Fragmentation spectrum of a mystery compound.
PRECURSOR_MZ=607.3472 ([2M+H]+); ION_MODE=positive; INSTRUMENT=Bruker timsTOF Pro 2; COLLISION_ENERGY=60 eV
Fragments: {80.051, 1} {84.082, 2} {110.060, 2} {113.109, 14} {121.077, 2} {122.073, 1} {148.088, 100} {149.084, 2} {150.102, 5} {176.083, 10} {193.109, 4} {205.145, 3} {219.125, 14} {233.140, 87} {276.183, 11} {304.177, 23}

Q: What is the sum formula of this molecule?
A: C15H21N5O2
Q: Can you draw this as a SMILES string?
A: Cc1c(-c2cc(CN3CCCNC(=O)C3C)on2)cnn1C
